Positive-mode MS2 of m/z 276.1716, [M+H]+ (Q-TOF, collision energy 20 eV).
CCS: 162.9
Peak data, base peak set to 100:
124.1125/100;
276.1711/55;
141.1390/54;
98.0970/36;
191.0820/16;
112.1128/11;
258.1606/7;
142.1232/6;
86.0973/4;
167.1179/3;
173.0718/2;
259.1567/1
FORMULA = C15H21N3O2
PRECURSOR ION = C15H22N3O2+
GROUPS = alcohol; tertiary amine; benzene ring; piperidine
SMILES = C1CCN(CC(O)CNc2nc3ccccc3o2)CC1
NAME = 1-[(1,3-benzoxazol-2-yl)amino]-3-(piperidin-1-yl)propan-2-ol
